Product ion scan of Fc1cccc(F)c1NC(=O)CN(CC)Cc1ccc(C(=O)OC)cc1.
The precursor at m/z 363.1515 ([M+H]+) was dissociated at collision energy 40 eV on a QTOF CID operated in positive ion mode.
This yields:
121.065:46[C8H9O+] 149.060:100[C9H9O2+] 206.118:3
